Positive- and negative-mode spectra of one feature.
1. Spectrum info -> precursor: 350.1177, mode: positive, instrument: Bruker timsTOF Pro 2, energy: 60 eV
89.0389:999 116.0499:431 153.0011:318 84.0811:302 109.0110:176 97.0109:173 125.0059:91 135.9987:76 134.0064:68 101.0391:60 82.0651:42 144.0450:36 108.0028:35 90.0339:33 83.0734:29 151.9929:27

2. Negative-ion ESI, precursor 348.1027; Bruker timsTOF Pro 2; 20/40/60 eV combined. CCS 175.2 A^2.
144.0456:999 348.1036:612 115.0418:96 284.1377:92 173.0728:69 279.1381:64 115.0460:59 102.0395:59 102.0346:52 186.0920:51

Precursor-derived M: 349.1104 from 350.1177 as [M+H]+, 349.1100 from 348.1027 as [M-H]-.
What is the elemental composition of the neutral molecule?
C16H19N3O4S
MS2 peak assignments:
from the [M+H]+ precursor, 153.0011 C7H5O2S+; 125.0059 C6H5OS+; 116.0499 C8H6N+; 97.0109 C5H5S+; 84.0811 C5H10N+
Best-matching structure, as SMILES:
CNC(=O)C1CCCCN1S(=O)(=O)c1ccccc1-c1ccno1
